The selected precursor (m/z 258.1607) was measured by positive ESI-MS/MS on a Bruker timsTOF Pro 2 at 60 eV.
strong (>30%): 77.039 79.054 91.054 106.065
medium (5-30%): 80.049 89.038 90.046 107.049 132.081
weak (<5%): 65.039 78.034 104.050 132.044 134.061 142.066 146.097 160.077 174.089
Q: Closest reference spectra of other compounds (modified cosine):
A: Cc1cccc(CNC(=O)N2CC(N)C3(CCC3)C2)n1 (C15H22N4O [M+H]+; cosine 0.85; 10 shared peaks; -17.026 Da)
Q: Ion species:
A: [M+H]+
Q: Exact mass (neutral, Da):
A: 257.1528
Q: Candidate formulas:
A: C7H21ClFN7 (+1.3 ppm), C12H20FN3O2 (-2.1 ppm), C15H19N3O (+2.4 ppm), C13H24NO2P (-4.1 ppm), C14H24ClNO (-4.7 ppm); 8 CHNOPSFCl formulas within 10 ppm
Q: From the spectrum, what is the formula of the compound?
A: C15H19N3O
Q: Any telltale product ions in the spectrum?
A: 91.054 = benzyl/tropylium, 77.039 = phenyl
Q: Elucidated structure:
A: CC(C)(C)C(=O)Nc1cccc(Cn2cccn2)c1
